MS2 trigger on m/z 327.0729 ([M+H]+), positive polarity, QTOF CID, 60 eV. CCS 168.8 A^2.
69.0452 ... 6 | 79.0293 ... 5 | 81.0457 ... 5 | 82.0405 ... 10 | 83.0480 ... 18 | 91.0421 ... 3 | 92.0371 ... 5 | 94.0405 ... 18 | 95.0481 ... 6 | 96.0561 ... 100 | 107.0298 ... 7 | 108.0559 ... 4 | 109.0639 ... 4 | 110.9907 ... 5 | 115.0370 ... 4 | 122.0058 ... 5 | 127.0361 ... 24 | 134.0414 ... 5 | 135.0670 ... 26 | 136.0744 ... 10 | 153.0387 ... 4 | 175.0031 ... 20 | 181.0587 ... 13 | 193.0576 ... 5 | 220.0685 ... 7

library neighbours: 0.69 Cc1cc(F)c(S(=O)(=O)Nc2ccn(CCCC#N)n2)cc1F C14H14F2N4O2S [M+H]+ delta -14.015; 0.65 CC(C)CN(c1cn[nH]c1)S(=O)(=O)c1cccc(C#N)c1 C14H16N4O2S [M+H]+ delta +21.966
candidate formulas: C14H16FN2O2PS (+0.6 ppm), C13H12F2N4O2S (+2.2 ppm), C10H19ClN4O2S2 (+5.6 ppm); 92 CHNOPSFCl formulas within 10 ppm
formula: C13H12F2N4O2S
fragments: 135.0670 C6H7N4+, 127.0361 C7H5F2+, 96.0561 C4H6N3+
smiles: Cc1cc(F)c(S(=O)(=O)Nc2ccn(CCC#N)n2)cc1F
